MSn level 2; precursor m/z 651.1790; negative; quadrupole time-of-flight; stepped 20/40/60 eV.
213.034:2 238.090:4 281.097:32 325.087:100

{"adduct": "[2M-H]-", "formula": "C14H18N2O5S", "rdbe": "7", "smiles": "Cc1ccc(S(=O)(=O)N2CCCC(C(=O)O)C2)cc1C(N)=O"}
